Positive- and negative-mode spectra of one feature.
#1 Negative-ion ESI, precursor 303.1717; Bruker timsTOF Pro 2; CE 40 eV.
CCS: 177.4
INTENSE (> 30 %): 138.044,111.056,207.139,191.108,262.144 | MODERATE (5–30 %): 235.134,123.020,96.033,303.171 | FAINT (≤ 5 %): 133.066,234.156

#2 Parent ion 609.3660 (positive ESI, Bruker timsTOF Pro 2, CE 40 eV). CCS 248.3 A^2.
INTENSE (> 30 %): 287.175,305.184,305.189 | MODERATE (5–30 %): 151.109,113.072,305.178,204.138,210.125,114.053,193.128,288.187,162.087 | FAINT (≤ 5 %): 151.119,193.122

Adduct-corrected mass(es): 304.1790 from 303.1717 as [M-H]-; 304.1794 from 609.3660 as [2M+H]+.
1. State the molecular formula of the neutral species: C17H24N2O3
2. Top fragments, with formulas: from the [2M+H]+ precursor, 287.175 C17H23N2O2+; 193.122 C12H17O2+; 113.072 C5H9N2O+
3. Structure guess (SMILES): Cc1noc(C)c1NC(=O)CC12CC3CC(CC(O)(C3)C1)C2
